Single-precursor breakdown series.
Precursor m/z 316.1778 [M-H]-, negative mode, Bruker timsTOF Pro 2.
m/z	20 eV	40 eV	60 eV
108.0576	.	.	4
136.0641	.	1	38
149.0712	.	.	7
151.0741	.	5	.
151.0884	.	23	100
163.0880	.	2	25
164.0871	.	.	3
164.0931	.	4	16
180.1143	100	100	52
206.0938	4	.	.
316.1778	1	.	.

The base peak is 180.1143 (C9H14N3O-) when the collision energy is low and 151.0884 (C8H11N2O-) when it is high.
{"fragments": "180.1143 C9H14N3O-; 163.0880 C9H11N2O-; 151.0884 C8H11N2O-", "formula": "C16H23N5O2", "smiles": "CCc1n[nH]c(=O)c(CNC(=O)NCCn2cccc2)c1CC", "name": "1-[(5,6-diethyl-3-oxo-2,3-dihydropyridazin-4-yl)methyl]-3-[2-(1H-pyrrol-1-yl)ethyl]urea"}
